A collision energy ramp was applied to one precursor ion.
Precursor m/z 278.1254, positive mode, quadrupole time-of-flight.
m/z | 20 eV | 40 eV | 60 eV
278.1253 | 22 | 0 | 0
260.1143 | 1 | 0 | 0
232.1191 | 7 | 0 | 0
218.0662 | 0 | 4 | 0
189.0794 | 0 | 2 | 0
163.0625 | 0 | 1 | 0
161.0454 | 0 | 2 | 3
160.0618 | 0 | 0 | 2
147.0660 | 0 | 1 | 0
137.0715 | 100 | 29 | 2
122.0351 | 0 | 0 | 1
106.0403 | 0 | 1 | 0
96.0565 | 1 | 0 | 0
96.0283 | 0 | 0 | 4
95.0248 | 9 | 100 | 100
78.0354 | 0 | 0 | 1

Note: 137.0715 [C7H9N2O+] is the top peak at low CE, replaced by 95.0248 [C4H3N2O+] once the energy is high.
Name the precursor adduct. [M+H]+
Q: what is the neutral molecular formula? C12H15N5O3
Tentative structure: CC(C)n1ccc(C(=O)Nc2cnn(CC(=O)O)c2)n1
